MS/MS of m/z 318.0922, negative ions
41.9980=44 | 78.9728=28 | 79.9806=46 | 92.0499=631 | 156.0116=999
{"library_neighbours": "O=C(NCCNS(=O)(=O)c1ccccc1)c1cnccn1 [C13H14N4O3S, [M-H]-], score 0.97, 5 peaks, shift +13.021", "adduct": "[M-H]-", "formula": "C15H17N3O3S", "fragments": "92.0499 C6H6N-, 79.9806 H2NO2S-, 41.9980 CNO-", "smiles": "Cc1ccc(C(=O)NCCNS(=O)(=O)c2ccccc2)cn1", "instrument": "Orbitrap ID-X", "collision_energy": "60% (normalized)"}
